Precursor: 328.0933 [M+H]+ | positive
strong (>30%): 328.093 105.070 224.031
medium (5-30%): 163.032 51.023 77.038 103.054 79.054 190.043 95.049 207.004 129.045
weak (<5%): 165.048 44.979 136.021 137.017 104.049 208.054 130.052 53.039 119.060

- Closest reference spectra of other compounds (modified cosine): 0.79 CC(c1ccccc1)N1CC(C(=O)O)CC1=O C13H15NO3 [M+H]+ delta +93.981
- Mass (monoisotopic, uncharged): 327.0864
- Candidate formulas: C17H17N3S2 (-1.1 ppm), C12H9F4N7 (+1.4 ppm), C9H10F5N7O (-2.1 ppm); 34 CHNOPSFCl formulas within 5 ppm
- Assigned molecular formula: C17H17N3S2
- Formula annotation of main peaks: 224.031 C9H10N3S2+, 207.004 C9H7N2S2+, 190.043 C9H8N3S+, 105.070 C8H9+, 103.054 C8H7+, 79.054 C6H7+, 77.038 C6H5+, 44.979 CHS+
- Index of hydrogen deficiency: 11
- Which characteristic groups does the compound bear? thioether; benzene ring; thiophene; pyrimidine
- Connectivity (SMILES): Nc1nc(SCCc2ccccc2)nc2sc3c(c12)CCC3
- Instrument: Orbitrap ID-X, MSn scans merged into one pseudo-MS2
- CE: merged NCE 20/40/45/60
